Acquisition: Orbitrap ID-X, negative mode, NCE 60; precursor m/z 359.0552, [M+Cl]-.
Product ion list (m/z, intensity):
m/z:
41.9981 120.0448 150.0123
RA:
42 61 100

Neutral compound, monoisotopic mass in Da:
324.0856
Provide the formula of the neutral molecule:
C14H14F2N4OS
Marker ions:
41.9981 = cyanate
Functional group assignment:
amide; thiophene; pyrimidine
SMILES:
O=C(NC1CN(c2ncnc3ccsc23)C1)C1CC(F)(F)C1
